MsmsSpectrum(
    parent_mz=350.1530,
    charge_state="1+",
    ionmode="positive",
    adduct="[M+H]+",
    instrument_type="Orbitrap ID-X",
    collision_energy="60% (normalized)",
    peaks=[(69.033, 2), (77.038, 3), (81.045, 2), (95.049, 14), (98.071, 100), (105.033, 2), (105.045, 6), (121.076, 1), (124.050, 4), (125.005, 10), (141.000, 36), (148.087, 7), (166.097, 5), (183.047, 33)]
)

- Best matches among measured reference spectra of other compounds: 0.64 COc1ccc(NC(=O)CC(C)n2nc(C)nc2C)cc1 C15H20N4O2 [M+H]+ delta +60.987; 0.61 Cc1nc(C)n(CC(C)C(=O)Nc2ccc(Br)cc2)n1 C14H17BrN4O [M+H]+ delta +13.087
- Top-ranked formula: C17H23N3O3S
- Best-matching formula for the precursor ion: C17H24N3O3S+
- Assign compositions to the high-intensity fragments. 183.047 C9H11O2S+; 166.097 C8H12N3O+; 148.087 C8H10N3+; 141.000 C6H5O2S+; 125.005 C6H5OS+; 124.050 C5H6N3O+; 105.045 C6H5N2+; 98.071 C4H8N3+
- Which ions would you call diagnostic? 77.038 = phenyl
- Enter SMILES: Cc1cc(NC(=O)CCCS(=O)(=O)c2ccccc2)n(C(C)C)n1
